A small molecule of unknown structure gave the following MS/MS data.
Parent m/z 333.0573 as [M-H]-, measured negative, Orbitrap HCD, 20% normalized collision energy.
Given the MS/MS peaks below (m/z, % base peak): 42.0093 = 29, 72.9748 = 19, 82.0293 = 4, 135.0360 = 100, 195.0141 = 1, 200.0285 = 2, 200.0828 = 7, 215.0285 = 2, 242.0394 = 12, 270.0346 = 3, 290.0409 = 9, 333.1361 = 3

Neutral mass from [M-H]-: 333.0573 + 1.0073 = 334.0646 Da.
formula_candidates=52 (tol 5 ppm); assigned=C13H11FN6O2S; error=-0.7 ppm; rdbe=11
Product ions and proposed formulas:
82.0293 C4H4NO-, loss of C9H6FN5OS
72.9748 C2HOS-, loss of C11H9FN6O
Output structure Cc1cc(NC(=O)CSc2nnnn2-c2ccccc2F)no1, formula C13H11FN6O2S.
